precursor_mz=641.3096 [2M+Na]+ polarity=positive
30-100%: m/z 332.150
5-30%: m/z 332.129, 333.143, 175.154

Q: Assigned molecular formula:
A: C17H19N5O
Q: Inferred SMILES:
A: CCOc1ccc(C2CC2Nc2ccc3nnc(C)n3n2)cc1
Q: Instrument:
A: Bruker timsTOF Pro 2
Q: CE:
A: 40 eV
